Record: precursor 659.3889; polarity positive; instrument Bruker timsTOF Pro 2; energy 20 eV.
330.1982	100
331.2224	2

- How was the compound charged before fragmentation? [2M+H]+
- Give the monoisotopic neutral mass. 329.1903
- Which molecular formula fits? C19H24FN3O
- Ion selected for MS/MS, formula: C38H49F2N6O2+
